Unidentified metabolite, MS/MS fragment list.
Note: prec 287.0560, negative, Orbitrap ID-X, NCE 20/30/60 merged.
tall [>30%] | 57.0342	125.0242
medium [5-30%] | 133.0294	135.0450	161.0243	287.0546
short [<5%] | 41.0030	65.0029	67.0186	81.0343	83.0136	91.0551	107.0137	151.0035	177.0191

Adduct [M-H]- -> M = 287.0560 + 1.0073 = 288.0633 Da
Considering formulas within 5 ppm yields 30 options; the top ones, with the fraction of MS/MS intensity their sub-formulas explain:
C13H14F2O3S +0.4 ppm, 100%
C15H12O6 -0.4 ppm, 100%
C10H13ClN4O4 +2.6 ppm, 100%
C12H13FO7 -4.4 ppm, 100%
Fragment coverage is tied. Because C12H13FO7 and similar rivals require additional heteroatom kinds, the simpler C15H12O6 is chosen (-0.4 ppm; RDBE 10).
Which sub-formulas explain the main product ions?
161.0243 C9H5O3-, loss of C6H6O3
135.0450 C8H7O2-, loss of C7H4O4
133.0294 C8H5O2-, loss of C7H6O4
125.0242 C6H5O3-, loss of C9H6O3
57.0342 C3H5O-, loss of C12H6O5
Proposed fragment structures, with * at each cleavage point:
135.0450 *CC(*)c1c(O)cccc1O
125.0242 *Oc1cc(O)cc(O)c1*
The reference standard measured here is 4H-1-Benzopyran-4-one, 2-(2,6-dihydroxyphenyl)-2,3-dihydro-5,7-dihydroxy-, (2S)-, C15H12O6, O1c2cc(O)cc(O)c2C(=O)CC1c1c(O)cccc1O.
Classification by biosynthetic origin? Shikimates and Phenylpropanoids > Flavonoids > Flavanones
From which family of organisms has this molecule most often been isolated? Lamiaceae
